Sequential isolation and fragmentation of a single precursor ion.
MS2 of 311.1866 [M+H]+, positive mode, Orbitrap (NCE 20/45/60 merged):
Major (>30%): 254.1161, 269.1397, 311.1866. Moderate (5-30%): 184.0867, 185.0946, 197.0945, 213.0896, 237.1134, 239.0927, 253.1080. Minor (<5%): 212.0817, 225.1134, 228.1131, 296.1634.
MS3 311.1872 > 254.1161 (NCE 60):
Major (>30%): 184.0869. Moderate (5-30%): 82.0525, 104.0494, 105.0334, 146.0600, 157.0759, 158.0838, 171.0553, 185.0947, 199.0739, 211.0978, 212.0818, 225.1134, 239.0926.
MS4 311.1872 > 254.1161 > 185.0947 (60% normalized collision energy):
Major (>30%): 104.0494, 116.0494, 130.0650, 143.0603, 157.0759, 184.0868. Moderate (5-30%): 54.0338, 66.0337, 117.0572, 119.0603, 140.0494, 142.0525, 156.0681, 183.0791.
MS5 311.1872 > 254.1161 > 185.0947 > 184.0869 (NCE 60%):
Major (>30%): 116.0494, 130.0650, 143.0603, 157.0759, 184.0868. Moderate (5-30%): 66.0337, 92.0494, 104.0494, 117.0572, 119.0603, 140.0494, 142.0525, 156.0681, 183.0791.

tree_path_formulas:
C18H23N4O+ -(C4H9)-> C14H14N4O+ -(C3H3NO)-> C11H11N3+ -(H)-> C11H10N3+
formula: C18H22N4O
smiles: COc1ccccc1-c1c(C)nn2c(NC(C)C)cc(C)nc12
